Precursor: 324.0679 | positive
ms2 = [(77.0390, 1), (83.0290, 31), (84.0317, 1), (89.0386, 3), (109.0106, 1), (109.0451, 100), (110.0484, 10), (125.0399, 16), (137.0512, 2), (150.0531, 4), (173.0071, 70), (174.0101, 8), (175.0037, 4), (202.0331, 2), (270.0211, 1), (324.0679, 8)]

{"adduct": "[M+H-NH3]+", "neutral_mass": "340.0869", "formula": "C13H16F4N2O2S", "diagnostic_ions": "109.0451 = fluorobenzyl", "smiles": "c1ccc(S(=O)(=O)N2CC(N)CCC2C(F)(F)F)c(F)c1C", "instrument": "Bruker timsTOF Pro 2", "collision_energy": "stepped 20/40/60 eV", "ccs": "152.6"}
